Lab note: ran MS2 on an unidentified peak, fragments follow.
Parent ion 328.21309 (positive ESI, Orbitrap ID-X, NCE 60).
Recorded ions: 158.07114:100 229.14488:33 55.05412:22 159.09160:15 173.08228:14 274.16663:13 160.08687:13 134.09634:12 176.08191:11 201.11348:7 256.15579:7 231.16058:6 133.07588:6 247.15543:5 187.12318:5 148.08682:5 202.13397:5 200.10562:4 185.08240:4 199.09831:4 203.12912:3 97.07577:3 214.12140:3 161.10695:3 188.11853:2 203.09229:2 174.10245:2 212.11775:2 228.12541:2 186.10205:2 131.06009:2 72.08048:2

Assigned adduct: [M+H]+. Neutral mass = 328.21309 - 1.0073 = 327.2058 Da.
Searched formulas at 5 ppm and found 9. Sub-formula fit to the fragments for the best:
C18H25N5O -0.3 ppm, 100%
C18H33NS2 +1.1 ppm, 18%
C10H27ClFN9 -1.2 ppm, 18%
C10H29N7O3S +1.7 ppm, 29%
C15H26FN5O2 -3.8 ppm, 18%
m/z 231.16058 fits C18H25N5O (as C13H19N4+) and rules out C10H29N7O3S.
Most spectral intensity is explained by C18H25N5O; it sits at -0.3 ppm with RDBE 9.
Reading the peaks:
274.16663 C14H20N5O+, loss of C4H6
256.15579 C14H18N5+, loss of C4H8O
231.16058 C13H19N4+, loss of C5H7NO
229.14488 C13H17N4+, loss of C5H9NO
201.11348 C11H13N4+, loss of C7H13NO
173.08228 C9H9N4+, loss of C9H17NO
160.08687 C9H10N3+, loss of C9H16N2O
158.07114 C9H8N3+, loss of C9H18N2O
55.05412 C4H7+, loss of C14H19N5O
Structure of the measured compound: N-(CYCLOPROPYLMETHYL)-4-(DIETHYLAMINO)-5,7-DIMETHYLPYRIDO[2,3-D]PYRIMIDINE-2-CARBOXAMIDE, C18H25N5O, CCN(CC)c1nc(C(=O)NCC2CC2)nc2nc(C)cc(C)c12.
